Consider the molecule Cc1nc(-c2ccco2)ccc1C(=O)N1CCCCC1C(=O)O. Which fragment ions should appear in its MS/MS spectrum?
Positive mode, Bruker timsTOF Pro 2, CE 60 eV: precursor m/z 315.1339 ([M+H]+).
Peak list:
- above 30% of base peak: 103.055, 130.066, 131.052, 158.061
- 5-30%: 77.039, 91.055, 104.050, 117.058, 128.050, 129.057, 157.053, 160.075, 186.055, 188.071
- below 5%: 140.050, 204.067
